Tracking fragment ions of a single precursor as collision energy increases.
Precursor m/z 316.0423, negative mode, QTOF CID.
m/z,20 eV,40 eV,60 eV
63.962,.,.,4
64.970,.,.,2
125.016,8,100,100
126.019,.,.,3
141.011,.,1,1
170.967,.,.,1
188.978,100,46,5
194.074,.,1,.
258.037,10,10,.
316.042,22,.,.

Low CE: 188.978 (C7H6ClO2S-) most intense. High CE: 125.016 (C7H6Cl-) most intense.
adduct: [M-H]-
fragments: 258.037 C11H13ClNO2S-, 188.978 C7H6ClO2S-, 125.016 C7H6Cl-
formula: C13H16ClNO4S
smiles: Cc1cc(Cl)ccc1S(=O)(=O)N(CC(=O)O)CC1CC1
